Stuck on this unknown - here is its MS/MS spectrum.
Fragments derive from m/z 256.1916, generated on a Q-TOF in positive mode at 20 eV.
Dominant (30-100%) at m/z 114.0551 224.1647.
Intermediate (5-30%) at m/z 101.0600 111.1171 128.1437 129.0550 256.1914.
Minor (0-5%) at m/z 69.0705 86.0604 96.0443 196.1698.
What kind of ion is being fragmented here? [M+H]+
Q: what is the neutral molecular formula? C14H25NO3
Candidate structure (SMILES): COC(=O)CCCC(=O)NC1CCC(C)(C)CC1
